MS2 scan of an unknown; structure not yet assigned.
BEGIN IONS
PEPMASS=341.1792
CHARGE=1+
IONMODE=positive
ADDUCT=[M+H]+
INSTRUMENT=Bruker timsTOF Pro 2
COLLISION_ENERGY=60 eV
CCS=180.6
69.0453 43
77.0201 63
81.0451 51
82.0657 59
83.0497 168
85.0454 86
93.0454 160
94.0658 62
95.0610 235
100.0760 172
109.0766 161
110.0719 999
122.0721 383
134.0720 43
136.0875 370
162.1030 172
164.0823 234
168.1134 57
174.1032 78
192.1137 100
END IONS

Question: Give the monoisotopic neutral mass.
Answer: 340.1711
Question: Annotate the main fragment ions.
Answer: 164.0823 C8H10N3O+, 162.1030 C9H12N3+, 100.0760 C5H10NO+
Question: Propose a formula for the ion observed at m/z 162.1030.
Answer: C9H12N3+
Question: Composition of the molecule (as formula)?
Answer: C16H22F2N4O2
Question: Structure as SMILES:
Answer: C1(Nc2ccnc(C)n2)COCCC1NC(=O)CC1CC(F)(F)C1
Question: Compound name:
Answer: 2-(3,3-difluorocyclobutyl)-N-[(3S,4S)-3-[(2-methylpyrimidin-4-yl)amino]oxan-4-yl]acetamide
